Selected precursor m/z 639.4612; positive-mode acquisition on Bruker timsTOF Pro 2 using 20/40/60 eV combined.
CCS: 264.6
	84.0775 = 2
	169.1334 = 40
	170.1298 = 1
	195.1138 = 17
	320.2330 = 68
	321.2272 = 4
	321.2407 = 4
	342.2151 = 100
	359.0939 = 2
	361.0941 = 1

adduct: [2M+H]+
neutral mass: 319.2260
formula: C18H29N3O2
smiles: O=C(NCC1CC2CCC1C2)N1CCCC(N2CCCC2=O)C1
